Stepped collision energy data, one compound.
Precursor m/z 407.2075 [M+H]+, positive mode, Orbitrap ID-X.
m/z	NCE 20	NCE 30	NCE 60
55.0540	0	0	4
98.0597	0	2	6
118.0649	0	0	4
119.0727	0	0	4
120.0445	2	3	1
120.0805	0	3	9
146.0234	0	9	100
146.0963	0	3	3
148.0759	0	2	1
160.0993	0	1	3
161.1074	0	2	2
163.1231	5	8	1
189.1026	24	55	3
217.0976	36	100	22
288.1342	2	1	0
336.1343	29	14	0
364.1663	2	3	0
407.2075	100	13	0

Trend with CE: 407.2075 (C23H27N4O3+) dominant early, 146.0234 (C8H4NO2+) dominant late.
formula	C23H26N4O3
smiles	O=C(Nc1ccc(C(=O)N2CCCC2)cc1)C(=O)N1CCN(c2ccccc2)CC1
